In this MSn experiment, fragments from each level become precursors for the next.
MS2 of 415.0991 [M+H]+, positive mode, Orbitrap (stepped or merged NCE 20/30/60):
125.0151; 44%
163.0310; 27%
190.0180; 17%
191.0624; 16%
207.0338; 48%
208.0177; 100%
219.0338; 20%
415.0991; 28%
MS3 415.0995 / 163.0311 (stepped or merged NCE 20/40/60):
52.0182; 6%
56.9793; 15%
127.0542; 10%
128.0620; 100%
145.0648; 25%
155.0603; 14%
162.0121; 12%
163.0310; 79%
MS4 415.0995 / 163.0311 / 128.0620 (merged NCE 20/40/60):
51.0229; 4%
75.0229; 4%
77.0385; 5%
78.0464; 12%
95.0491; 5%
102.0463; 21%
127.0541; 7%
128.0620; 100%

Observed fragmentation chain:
C20H20ClN4O2S+, minus C10H12N4O2S gives C10H8Cl+, minus Cl gives C10H8+
{"formula": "C20H19ClN4O2S", "smiles": "O=C(NCC1(c2cccc(Cl)c2)CCOCC1)c1csc(-c2cnccn2)n1"}
